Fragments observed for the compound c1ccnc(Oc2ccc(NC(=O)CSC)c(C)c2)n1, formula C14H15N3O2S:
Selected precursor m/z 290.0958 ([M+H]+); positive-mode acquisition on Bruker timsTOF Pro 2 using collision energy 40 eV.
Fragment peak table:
BIG PEAKS, above 30% of base peak at m/z 202.098 [C11H12N3O+]; 159.092 [C10H11N2+]; 106.066 [C7H8N+].
MID-SIZE PEAKS, 5-30% at m/z 214.098 [C12H12N3O+]; 201.090; 200.081 [C11H10N3O+]; 199.088; 185.072 [C11H9N2O+]; 174.104 [C10H12N3+]; 173.095; 171.091; 158.085 [C10H10N2+]; 147.068 [C9H9NO+]; 145.078; 144.069 [C9H8N2+]; 130.066 [C9H8N+]; 118.066 [C8H8N+]; 97.041 [C4H5N2O+].
